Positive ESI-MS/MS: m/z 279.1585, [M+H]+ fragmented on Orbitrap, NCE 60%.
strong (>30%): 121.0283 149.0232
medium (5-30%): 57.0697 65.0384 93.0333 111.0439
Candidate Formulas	C16H22O4 (-2.1 ppm), C17H23FS (+2.8 ppm), C9H19FN6O3 (+3.4 ppm); 7 CHNOPSFCl formulas within 5 ppm
Formula	C16H22O4
Class	Benzoic acids and derivatives
Smiles	c1ccc(C(=O)OCCCC)c(C(=O)OCCCC)c1
Name	dibutyl phthalate
Reported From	Euphorbia hirta, Streptomyces filamentosus, Streptomyces albidoflavus, Scutellaria baicalensis and 6 more
